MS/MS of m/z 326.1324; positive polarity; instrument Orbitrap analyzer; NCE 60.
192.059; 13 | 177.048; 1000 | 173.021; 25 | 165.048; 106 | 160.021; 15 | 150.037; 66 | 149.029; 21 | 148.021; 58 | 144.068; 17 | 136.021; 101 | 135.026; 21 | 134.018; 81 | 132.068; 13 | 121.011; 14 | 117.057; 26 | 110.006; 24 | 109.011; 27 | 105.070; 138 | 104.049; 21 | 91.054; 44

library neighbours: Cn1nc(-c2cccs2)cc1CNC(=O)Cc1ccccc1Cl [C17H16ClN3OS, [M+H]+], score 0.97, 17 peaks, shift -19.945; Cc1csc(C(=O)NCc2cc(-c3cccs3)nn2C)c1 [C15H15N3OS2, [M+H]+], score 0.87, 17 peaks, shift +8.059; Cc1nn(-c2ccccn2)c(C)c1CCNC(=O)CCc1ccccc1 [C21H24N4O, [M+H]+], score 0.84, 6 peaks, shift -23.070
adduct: [M+H]+
formula: C18H19N3OS
fragments: 177.048 C9H9N2S+; 165.048 C8H9N2S+; 105.070 C8H9+
smiles: Cn1nc(-c2cccs2)cc1CNC(=O)CCc1ccccc1
